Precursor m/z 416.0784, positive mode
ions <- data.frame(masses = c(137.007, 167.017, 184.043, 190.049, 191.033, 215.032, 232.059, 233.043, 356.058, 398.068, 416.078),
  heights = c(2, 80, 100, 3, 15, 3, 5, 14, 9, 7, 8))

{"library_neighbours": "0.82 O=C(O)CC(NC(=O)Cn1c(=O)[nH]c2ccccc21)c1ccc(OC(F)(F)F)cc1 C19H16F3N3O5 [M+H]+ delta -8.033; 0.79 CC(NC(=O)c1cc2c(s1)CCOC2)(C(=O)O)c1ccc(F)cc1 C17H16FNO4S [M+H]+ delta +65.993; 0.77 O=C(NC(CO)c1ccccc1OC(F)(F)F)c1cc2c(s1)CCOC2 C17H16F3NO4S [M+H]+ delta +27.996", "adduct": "[M+H]+", "neutral_mass": "415.0701", "candidate_formulas": "C18H16F3NO5S (+2.4 ppm), C14H21ClF2N3O3PS (+3.2 ppm), C20H17NO7S (-3.5 ppm), C11H13F4N7O4S (+6.1 ppm); 233 CHNOPSFCl formulas within 10 ppm", "formula": "C18H16F3NO5S", "fragments": "398.068 C18H15F3NO4S+, 356.058 C18H14NO5S+, 190.049 C8H7F3NO+", "smiles": "O=C(O)CC(NC(=O)c1cc2c(s1)CCOC2)c1ccc(OC(F)(F)F)cc1", "name": "3-({4H,6H,7H-thieno[3,2-c]pyran-2-yl}formamido)-3-[4-(trifluoromethoxy)phenyl]propanoic acid", "instrument": "Bruker timsTOF Pro 2", "collision_energy": "20 eV", "ccs": "196.8"}
